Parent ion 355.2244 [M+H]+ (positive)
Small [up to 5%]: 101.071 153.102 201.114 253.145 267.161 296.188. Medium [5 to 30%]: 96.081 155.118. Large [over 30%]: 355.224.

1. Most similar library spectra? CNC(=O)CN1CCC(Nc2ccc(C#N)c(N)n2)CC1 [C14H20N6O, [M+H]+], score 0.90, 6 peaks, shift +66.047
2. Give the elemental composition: C19H26N6O
3. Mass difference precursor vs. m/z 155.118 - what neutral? C11H12N4
4. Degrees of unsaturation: 10
5. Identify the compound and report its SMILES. CCc1cc(NC2CCN(CC(=O)NC)CC2)nc(-c2ccncc2)n1
6. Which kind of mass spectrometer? Orbitrap ID-X
7. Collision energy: NCE 20
